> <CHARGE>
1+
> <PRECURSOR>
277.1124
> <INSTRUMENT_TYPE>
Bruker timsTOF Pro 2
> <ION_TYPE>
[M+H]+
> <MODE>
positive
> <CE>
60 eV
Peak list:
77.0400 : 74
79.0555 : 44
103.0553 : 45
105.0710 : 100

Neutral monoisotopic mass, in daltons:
276.1045
Peak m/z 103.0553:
C8H7+
Product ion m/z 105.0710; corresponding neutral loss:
C5H8N4OS
Proposed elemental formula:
C13H16N4OS
Substructures:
amide, thioether, benzene ring
Structure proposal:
Cc1cccc(CSc2nnc(C)n2CC(N)=O)c1
